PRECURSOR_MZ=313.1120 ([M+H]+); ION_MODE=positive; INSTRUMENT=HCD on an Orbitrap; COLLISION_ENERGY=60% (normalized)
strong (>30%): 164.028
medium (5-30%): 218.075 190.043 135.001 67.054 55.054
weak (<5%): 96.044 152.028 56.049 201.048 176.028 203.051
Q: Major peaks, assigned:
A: 218.075 C11H12N3S+, 190.043 C9H8N3S+, 164.028 C7H6N3S+
Q: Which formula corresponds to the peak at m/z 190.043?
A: C9H8N3S+
Q: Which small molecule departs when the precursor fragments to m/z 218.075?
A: C5H5NO
Q: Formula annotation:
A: C16H16N4OS
Q: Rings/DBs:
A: 11
Q: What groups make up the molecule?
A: aniline nitrogen, pyridine, pyrrolidine, thiophene, pyrimidine
Q: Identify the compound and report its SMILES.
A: c1ccc(OCC2CCN(c3ncnc4sccc34)C2)nc1
